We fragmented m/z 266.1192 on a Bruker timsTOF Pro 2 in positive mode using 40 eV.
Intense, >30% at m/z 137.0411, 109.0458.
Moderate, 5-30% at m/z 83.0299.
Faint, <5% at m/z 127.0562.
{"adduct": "[M+H]+", "candidate_formulas": "C14H16FNO3 (+1.9 ppm), C11H21Cl2N3 (+2.5 ppm), C8H17FN5O2P (+5.8 ppm); 17 CHNOPSFCl formulas within 10 ppm", "formula": "C14H16FNO3", "precursor_ion": "C14H17FNO3+", "fragments": "137.0411 C8H6FO+; 109.0458 C7H6F+", "diagnostic_ions": "109.0458 = fluorobenzyl", "rdbe": "7", "groups": "carboxylic acid; amide; benzene ring; pyrrolidine; aryl fluoride", "smiles": "Cc1ccc(C(=O)N2CCC(C)(C(=O)O)C2)cc1F"}
